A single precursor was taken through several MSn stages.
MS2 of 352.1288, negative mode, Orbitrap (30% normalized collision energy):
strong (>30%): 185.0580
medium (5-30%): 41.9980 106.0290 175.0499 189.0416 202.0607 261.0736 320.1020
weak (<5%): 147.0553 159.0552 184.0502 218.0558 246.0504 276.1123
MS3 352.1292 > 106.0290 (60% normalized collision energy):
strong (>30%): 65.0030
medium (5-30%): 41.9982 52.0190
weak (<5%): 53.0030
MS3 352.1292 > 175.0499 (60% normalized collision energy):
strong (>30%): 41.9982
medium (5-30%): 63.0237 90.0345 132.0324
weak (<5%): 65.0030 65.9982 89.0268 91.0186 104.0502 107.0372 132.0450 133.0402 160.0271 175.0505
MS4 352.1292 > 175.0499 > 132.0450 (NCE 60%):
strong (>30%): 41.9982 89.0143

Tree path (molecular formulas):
C19H18N3O4- -(C10H11NO2)-> C9H7N2O2- -(CHNO)-> C8H6NO-
Question: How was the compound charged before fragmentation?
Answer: [M-H]-
Question: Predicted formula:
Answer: C19H19N3O4
Question: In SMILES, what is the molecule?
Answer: COC(=O)C(Cc1ccccc1)NC(=O)c1cc(C)nc2onc(C)c12
